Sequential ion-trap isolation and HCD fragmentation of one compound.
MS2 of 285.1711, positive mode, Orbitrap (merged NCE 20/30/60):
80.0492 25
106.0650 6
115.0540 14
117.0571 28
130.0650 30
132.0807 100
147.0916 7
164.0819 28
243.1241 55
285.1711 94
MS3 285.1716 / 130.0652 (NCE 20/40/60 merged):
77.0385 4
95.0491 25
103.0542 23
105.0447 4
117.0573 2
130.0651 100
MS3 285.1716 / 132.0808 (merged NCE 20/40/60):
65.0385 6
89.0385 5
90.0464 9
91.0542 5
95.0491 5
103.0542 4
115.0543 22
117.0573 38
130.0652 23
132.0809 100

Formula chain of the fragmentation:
C16H21N4O+, minus C7H13N3O gives C9H8N+
C16H21N4O+, minus C7H11N3O gives C9H10N+
1. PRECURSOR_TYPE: [M+H]+
2. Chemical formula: C16H20N4O
3. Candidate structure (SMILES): CC(C)Oc1nccnc1N1CCCC1c1cccnc1
